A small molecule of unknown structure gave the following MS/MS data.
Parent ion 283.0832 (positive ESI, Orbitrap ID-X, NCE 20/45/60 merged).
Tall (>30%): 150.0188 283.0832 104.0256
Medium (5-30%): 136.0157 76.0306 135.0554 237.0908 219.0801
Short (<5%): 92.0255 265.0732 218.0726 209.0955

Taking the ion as [M+H]+, the neutral mass is 283.0832 - 1.0073 = 282.0759 Da.
My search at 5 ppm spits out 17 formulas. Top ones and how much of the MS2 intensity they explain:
C11H11FN4O4 -1.8 ppm, 100%
C14H10N4O3 +2.2 ppm, 100%
C12H15N2O4P -3.6 ppm, 97%
Tied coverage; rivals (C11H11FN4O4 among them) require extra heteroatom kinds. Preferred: C14H10N4O3, +2.2 ppm, RDBE 12.
Major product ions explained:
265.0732 C14H9N4O2+, loss of water (H2O)
237.0908 C14H11N3O+, loss of a nitro radical (NO2)
219.0801 C14H9N3+, loss of H2NO3
150.0188 C7H4NO3+, loss of C7H7N3
104.0256 C7H4O+, loss of C7H7N4O2
92.0255 C6H4O+, loss of C8H7N4O2
76.0306 C6H4+, loss of C8H7N4O3
Compound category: Organoheterocyclic compounds > Benzimidazoles
We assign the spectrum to N-(1H-benzo[d]imidazol-2-yl)-3-nitrobenzamide, formula C14H10N4O3, SMILES O=C(Nc1nc2ccccc2[nH]1)c1cccc([N+](=O)[O-])c1.
